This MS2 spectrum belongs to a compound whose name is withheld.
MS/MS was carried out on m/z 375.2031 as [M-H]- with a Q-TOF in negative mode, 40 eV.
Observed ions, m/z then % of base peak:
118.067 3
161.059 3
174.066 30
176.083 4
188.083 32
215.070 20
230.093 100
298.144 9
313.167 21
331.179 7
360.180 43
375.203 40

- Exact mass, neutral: 376.2111
- Calculated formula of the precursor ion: C19H27N4O4-
- formula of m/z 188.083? C10H10N3O-
- Losses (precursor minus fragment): CH3 (a methyl radical) to 360.180
- Suggest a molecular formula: C19H28N4O4
- How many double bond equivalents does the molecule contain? 8
- Substructure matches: amide; alcohol; pyridine; piperidine; pyrazole
- Enter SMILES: Cc1nc2c(c(C)c1CCC(=O)N1CCCC(OCCO)C1)c(=O)[nH]n2C
- Structure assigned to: 5-{3-[3-(2-hydroxyethoxy)piperidin-1-yl]-3-oxopropyl}-1,4,6-trimethyl-1H,2H,3H-pyrazolo[3,4-b]pyridin-3-one
